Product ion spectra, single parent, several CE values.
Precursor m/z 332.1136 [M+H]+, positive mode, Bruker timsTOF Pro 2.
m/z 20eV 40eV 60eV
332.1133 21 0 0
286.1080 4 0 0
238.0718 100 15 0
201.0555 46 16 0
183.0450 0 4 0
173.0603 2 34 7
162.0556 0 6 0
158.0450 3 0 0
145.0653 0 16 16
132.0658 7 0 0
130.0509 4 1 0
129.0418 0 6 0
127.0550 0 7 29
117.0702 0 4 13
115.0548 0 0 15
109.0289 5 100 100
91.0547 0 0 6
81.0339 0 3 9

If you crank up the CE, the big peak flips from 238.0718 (C11H12NO5+) to 109.0289 (C6H5O2+).
1. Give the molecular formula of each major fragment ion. 238.0718 C11H12NO5+, 201.0555 C12H9O3+, 173.0603 C11H9O2+, 145.0653 C10H9O+, 127.0550 C10H7+, 109.0289 C6H5O2+
2. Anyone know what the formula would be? C17H17NO6
3. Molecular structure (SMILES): O=C(O)C1CN(C(=O)c2occc2COc2ccccc2)CCO1
